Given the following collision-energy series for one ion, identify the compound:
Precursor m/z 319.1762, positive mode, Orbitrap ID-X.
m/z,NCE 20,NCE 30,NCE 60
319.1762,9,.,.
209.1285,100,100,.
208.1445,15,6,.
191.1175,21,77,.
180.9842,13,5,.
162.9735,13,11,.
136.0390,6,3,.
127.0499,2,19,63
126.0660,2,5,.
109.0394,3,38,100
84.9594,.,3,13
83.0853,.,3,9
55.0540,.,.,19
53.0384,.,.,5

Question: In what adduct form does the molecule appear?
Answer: [M+H]+
Question: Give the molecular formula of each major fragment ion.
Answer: 208.1445 C11H18N3O+; 191.1175 C11H15N2O+; 127.0499 C5H7N2O2+; 109.0394 C5H5N2O+; 55.0540 C4H7+
Question: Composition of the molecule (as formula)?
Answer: C16H22N4O3
Question: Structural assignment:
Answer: Cc1cc(C(=O)NC2CCC(=O)NC2=O)nn1C1CCCCC1
